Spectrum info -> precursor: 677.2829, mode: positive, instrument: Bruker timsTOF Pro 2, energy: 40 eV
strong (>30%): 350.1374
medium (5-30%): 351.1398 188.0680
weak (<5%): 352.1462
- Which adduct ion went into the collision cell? [2M+Na]+
- Elemental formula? C19H21NO4
- Which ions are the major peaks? 350.1374 C19H21NNaO4+, 188.0680 C9H11NNaO2+
- What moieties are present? carboxylic acid; amide; methoxy; benzene ring
- Any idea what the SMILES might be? COc1cccc(C(=O)NC(CC(=O)O)c2cccc(C)c2)c1C
- Name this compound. 3-[(3-methoxy-2-methylphenyl)formamido]-3-(3-methylphenyl)propanoic acid
